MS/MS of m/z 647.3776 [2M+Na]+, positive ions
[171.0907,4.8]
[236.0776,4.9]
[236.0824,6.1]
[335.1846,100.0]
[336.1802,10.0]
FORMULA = C18H24N4O
SMILES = CN(CC1CCC1)C(=O)NC(c1ccccc1)c1nccn1C
NAME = 3-(cyclobutylmethyl)-3-methyl-1-[(1-methyl-1H-imidazol-2-yl)(phenyl)methyl]urea
INSTRUMENT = Bruker timsTOF Pro 2
COLLISION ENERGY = 40 eV
CCS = 257.4
